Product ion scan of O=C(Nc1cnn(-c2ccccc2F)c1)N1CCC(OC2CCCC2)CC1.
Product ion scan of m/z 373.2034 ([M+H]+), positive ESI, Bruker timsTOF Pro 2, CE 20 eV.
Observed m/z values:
productMz = [84.081, 128.071, 196.133, 204.057, 245.083, 287.130, 305.141, 373.204]
y = [195, 999, 43, 40, 36, 256, 94, 318]
assignment = ["C5H10N+", "C6H10NO2+", "C11H18NO2+", "C10H7FN3O+", "C12H10FN4O+", "C15H16FN4O+", "C15H18FN4O2+", "C20H26FN4O2+"]
Collision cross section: 200.5
